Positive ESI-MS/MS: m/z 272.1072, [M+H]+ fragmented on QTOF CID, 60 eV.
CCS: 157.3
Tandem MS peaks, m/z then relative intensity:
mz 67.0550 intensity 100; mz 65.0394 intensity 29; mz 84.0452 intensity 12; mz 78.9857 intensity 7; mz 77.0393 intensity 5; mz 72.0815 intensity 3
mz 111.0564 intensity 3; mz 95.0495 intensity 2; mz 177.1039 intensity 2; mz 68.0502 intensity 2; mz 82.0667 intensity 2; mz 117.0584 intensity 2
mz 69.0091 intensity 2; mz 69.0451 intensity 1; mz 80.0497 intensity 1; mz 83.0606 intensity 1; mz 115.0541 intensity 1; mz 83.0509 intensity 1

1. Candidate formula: C11H17N3O3S
2. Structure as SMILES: CC(C)(NS(C)(=O)=O)c1noc(C2CC=CC2)n1
